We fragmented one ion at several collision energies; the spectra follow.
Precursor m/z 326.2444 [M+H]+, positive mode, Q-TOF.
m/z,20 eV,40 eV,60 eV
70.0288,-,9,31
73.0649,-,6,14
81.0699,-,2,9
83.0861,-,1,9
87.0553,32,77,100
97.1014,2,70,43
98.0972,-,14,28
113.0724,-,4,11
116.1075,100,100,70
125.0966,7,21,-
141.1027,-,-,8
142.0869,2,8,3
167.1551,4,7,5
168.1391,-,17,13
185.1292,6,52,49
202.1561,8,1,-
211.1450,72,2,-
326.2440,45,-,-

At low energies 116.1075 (C6H14NO+) dominates the spectrum; 87.0553 (C3H7N2O+) does so at high energies.
Top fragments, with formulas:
211.1450 C11H19N2O2+, 185.1292 C9H17N2O2+, 168.1391 C10H18NO+, 125.0966 C8H13O+, 116.1075 C6H14NO+, 113.0724 C5H9N2O+, 98.0972 C6H12N+, 97.1014 C7H13+
Candidate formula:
C17H31N3O3
Compound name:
2-cyclohexyl-N-{2-[(2,2-dimethylmorpholine-4-carbonyl)amino]ethyl}acetamide
What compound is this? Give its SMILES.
CC1(C)CN(C(=O)NCCNC(=O)CC2CCCCC2)CCO1
